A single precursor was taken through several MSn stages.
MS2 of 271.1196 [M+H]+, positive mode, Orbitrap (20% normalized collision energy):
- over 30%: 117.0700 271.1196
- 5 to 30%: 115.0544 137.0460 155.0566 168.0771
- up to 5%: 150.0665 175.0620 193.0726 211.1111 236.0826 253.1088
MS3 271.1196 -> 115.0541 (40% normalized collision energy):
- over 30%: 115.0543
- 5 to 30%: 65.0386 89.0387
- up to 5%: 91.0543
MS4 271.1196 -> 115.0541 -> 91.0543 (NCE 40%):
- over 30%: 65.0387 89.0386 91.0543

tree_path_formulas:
C14H15N4O2+ -(C5H8N4O2)-> C9H7+ -(C2)-> C7H7+
formula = C14H14N4O2
smiles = O=C(NO)c1cnc(NC2(c3ccccc3)CC2)nc1
